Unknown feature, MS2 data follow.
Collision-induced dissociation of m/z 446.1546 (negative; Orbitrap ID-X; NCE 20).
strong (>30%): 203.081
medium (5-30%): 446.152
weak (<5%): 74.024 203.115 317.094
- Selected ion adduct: [M-H]-
- Proposed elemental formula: C25H25N3O3S
- SMILES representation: C(=O)(Cc1csc(-c2ccc(C(C)C)cc2)n1)NC(Cc1c[nH]c2ccccc12)C(=O)O
